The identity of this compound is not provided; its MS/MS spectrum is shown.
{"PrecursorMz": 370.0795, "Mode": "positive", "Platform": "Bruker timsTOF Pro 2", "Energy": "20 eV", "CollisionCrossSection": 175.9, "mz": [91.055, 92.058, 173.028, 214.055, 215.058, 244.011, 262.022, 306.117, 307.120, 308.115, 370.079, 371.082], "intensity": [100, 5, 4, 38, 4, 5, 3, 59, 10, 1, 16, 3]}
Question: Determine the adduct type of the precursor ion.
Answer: [M+H]+
Question: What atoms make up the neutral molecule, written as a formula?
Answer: C16H17ClFN3O2S
Question: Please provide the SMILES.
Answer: O=S(=O)(Cc1ccccc1)N1CCN(c2ncc(Cl)cc2F)CC1
